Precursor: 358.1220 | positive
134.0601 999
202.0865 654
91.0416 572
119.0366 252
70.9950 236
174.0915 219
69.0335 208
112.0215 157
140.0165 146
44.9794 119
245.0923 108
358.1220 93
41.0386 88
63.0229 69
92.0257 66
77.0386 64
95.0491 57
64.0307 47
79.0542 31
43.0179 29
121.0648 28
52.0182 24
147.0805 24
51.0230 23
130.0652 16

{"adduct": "[M+H]+", "formula": "C18H19N3O3S", "precursor_ion": "C18H20N3O3S+", "fragments": "202.0865 C12H12NO2+; 174.0915 C11H12NO+; 134.0601 C8H8NO+", "diagnostic_ions": "77.0386 = phenyl", "smiles": "COc1ccc(-c2nc(CCNC(=O)c3sc(C)nc3C)co2)cc1", "instrument": "Orbitrap ID-X, MSn scans merged into one pseudo-MS2", "collision_energy": "NCE 20/30/40/60 merged"}
